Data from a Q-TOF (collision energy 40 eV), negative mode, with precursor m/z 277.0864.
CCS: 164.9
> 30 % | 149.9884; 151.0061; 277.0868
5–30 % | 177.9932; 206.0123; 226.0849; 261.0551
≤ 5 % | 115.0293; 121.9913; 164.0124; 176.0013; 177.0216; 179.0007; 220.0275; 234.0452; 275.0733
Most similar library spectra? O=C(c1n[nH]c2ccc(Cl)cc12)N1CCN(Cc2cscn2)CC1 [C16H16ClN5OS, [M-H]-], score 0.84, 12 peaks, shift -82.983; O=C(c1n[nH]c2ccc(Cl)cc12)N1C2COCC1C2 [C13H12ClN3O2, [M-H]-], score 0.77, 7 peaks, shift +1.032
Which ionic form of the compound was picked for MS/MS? [M-H]-
Formula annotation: C13H15ClN4O
Elemental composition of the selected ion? C13H14ClN4O-
Groups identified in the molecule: amide; tertiary amine; benzene ring; piperazine; pyrazole; aryl chloride
Assigned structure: CN1CCN(C(=O)c2n[nH]c3ccc(Cl)cc23)CC1
